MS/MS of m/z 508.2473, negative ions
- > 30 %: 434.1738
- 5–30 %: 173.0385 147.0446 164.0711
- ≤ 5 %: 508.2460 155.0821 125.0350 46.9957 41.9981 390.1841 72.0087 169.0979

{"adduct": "[M-H]-", "neutral_mass": "509.2560", "candidate_formulas": "C25H39N3O6S (-2.7 ppm), C22H40ClF4NO5 (+2.9 ppm), C28H35N3O6 (+3.9 ppm); 100 CHNOPSFCl formulas within 5 ppm", "formula": "C25H39N3O6S", "fragments": "434.1738 C21H28N3O5S-, 173.0385 C6H9N2O2S-, 164.0711 C9H10NO2-, 155.0821 C7H11N2O2-, 147.0446 C9H7O2-", "smiles": "CSCCC(NC(=O)OC(C)(C)C)C(=O)NC(CC(C)C)C(=O)NC(Cc1ccccc1)C(=O)O", "name": "Boc-Met-Leu-Phe-OH", "instrument": "Orbitrap ID-X", "collision_energy": "NCE 15/20/60 merged"}
